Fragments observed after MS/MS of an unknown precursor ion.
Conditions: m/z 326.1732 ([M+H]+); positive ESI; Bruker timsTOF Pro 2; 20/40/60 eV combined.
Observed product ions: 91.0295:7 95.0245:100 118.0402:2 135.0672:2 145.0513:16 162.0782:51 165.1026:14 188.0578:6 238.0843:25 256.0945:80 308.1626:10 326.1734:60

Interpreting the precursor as [M+H]+ gives M = 326.1732 - 1.0073, i.e. 325.1659 Da.
Only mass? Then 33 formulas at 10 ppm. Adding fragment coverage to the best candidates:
C16H19N7O +2.5 ppm, 100%
C14H24N5O2P -2.6 ppm, 72%
C15H23N3O5 +6.6 ppm, 92%
Formula C16H19N7O matches the most product ion signal (+2.5 ppm, 11 rings plus double bonds).
Observed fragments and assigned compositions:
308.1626 C16H18N7+, loss of water (H2O)
256.0945 C11H10N7O+, loss of C5H10
238.0843 C11H8N7+, loss of C5H12O
188.0578 C8H6N5O+, loss of C8H14N2
165.1026 C9H13N2O+, loss of C7H7N5
162.0782 C7H8N5+, loss of C9H12N2O
145.0513 C7H5N4+, loss of C9H15N3O
95.0245 C4H3N2O+, loss of C12H17N5
91.0295 C5H3N2+, loss of C11H17N5O
Substructure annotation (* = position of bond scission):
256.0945 *n1nccc1C(=O)Nc1ccc(-n2cncn2)cn1
188.0578 *C(=O)Nc1ccc(-n2cncn2)cn1
165.1026 *C(=O)c1ccnn1C(CC)CC
162.0782 *Nc1ccc(-n2cncn2)cn1
Annotation: CCC(CC)n1nccc1C(=O)Nc1ccc(-n2cncn2)cn1, C16H19N7O
